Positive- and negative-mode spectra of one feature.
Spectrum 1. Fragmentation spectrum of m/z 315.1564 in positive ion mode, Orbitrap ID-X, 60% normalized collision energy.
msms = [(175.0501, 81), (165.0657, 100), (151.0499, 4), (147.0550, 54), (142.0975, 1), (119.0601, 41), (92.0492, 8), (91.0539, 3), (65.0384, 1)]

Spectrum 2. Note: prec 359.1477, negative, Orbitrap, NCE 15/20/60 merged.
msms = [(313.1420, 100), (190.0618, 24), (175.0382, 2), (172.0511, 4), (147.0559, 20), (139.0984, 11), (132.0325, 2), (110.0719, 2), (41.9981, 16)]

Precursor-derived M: 314.1491 from 315.1564 as [M+H]+, 314.1495 from 359.1477 as [M+HCOO]-.
Formula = C15H18N6O2
Fragments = from the [M+H]+ precursor, 175.0501 C9H7N2O2+, 147.0550 C8H7N2O+, 119.0601 C7H7N2+
Smiles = CC(C)c1n[nH]c(CNC(=O)c2ccc3[nH]c(=O)n(C)c3c2)n1
